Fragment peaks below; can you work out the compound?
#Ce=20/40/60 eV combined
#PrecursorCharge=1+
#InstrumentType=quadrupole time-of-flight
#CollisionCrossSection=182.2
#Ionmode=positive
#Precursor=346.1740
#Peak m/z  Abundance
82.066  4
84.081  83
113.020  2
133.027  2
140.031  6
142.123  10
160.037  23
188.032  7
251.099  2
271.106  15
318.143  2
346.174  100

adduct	[M+H]+
neutral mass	345.1664
precursor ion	C16H23F3N3O2+
fragments	271.106 C13H14F3N2O+, 188.032 C8H5F3NO+, 160.037 C7H5F3N+, 142.123 C8H16NO+, 84.081 C5H10N+
formula	C16H22F3N3O2
rdbe	6
groups	amide, alcohol, tertiary amine, pyridine, pyrrolidine, trifluoromethyl
smiles	CC1C(N(C)CCO)CCN1C(=O)Cc1cnccc1C(F)(F)F
